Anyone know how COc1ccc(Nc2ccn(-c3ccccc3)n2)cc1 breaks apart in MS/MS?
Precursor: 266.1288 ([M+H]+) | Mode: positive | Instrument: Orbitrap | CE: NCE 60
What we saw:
77.0384:19 95.0489:86 103.0540:47 104.0493:38 106.0649:32 116.0494:14 117.0571:12 120.0680:12 122.0599:100 125.0596:12 130.0651:28 131.0603:54 132.0680:14 134.0600:23 136.0756:21 143.0604:14 148.0631:34 158.0713:62 222.1031:19
